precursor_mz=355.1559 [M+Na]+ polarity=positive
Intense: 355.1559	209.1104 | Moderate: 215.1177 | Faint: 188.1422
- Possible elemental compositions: C17H24N4OS (-1.2 ppm), C11H23F3N4O4 (-1.4 ppm), C18H30Cl2O (-2.1 ppm), C9H23ClF2N8O (+4.6 ppm); 18 CHNOPSFCl formulas within 5 ppm
- Elemental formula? C17H24N4OS
- Can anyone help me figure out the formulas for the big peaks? 209.1104 C11H17N2S+
- In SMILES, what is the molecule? CCc1nc(CN2CCCCC2c2nnc(C3CCC3)o2)cs1
- MS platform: Orbitrap ID-X
- CE: NCE 20
